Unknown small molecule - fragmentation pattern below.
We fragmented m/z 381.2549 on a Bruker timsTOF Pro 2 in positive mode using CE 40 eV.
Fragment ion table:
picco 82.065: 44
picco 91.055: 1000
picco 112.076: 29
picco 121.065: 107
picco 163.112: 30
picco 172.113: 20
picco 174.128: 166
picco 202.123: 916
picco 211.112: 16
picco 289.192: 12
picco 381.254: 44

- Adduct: [M+H]+
- Provide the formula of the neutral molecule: C24H32N2O2
- Does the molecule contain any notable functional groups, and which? amide; tertiary amine; benzene ring; piperidine
- Name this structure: 1-benzyl-N-{2-[4-(propan-2-yloxy)phenyl]ethyl}piperidine-4-carboxamide
- Report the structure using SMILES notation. CC(C)Oc1ccc(CCNC(=O)C2CCN(Cc3ccccc3)CC2)cc1
